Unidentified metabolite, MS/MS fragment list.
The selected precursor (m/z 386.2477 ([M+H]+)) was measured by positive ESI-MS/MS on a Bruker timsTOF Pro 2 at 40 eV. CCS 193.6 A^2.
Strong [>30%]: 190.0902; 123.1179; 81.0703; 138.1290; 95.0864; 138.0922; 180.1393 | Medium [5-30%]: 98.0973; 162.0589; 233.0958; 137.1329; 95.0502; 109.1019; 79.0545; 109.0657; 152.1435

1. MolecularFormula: C19H35N3O3S
2. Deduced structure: CCS(=O)(=O)N1CCC(CNC(=O)N2CC3(CCCC3)C2C(C)C)CC1
3. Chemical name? N-{[1-(ethanesulfonyl)piperidin-4-yl]methyl}-1-(propan-2-yl)-2-azaspiro[3.4]octane-2-carboxamide
